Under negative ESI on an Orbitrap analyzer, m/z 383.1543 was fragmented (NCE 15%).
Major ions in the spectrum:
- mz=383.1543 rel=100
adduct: [M+Cl]-
formula: C19H25FN2O3
